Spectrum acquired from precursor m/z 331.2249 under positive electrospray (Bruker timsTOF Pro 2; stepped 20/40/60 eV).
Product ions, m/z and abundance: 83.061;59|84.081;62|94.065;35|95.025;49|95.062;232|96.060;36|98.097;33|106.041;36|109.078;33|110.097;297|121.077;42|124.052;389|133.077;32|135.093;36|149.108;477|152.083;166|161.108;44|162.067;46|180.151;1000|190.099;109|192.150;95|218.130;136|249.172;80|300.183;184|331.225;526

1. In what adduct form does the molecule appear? [M+H]+
2. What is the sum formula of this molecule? C17H26N6O
3. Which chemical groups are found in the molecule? tertiary amine; aniline nitrogen; piperidine; pyrazole
4. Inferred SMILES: CCOc1cncc(NCC2CCCN(C)C2c2ccnn2C)n1
5. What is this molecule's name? 6-ethoxy-N-{[(2R,3S)-1-methyl-2-(1-methyl-1H-pyrazol-5-yl)piperidin-3-yl]methyl}pyrazin-2-amine
